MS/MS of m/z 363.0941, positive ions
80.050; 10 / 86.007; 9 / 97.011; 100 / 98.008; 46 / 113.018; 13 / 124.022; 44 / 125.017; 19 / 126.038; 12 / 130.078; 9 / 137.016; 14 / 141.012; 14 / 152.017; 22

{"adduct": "[M+H]+", "candidate_formulas": "C18H19ClN2O2S (+3.4 ppm), C10H24Cl2N6S2 (-3.5 ppm), C10H15ClF4N6O2 (-3.6 ppm), C10H16Cl2N10O (-4.8 ppm), C12H18N4O7S (-7.7 ppm); 131 CHNOPSFCl formulas within 10 ppm", "formula": "C18H19ClN2O2S", "smiles": "O=C(NC1(c2ccc(Cl)cc2)CCOCC1)c1scnc1C1CC1", "instrument": "Bruker timsTOF Pro 2", "collision_energy": "60 eV", "ccs": "189.4"}
